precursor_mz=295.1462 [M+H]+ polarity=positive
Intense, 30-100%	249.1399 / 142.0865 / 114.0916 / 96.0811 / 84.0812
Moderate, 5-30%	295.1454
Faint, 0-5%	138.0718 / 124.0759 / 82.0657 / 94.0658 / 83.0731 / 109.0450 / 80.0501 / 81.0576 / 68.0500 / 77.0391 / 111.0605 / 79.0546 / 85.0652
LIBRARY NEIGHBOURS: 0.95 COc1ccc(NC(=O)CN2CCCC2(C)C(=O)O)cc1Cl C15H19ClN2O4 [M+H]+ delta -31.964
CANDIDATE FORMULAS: C8H19FN8OS (+0.9 ppm), C15H19FN2O3 (+3.2 ppm), C12H24Cl2N4 (+3.8 ppm); 27 CHNOPSFCl formulas within 10 ppm
FORMULA: C15H19FN2O3
FRAGMENTS: 249.1399 C14H18FN2O+; 142.0865 C7H12NO2+; 138.0718 C8H9FN+; 124.0759 C7H10NO+; 114.0916 C6H12NO+; 96.0811 C6H10N+; 84.0812 C5H10N+; 82.0657 C5H8N+
RDBE: 7
SMILES: c1cc(NC(=O)CN2CCCC2(C)C(=O)O)c(F)cc1C
NAME: 1-{[(2-fluoro-4-methylphenyl)carbamoyl]methyl}-2-methylpyrrolidine-2-carboxylic acid
INSTRUMENT: Bruker timsTOF Pro 2
COLLISION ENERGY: 20/40/60 eV combined
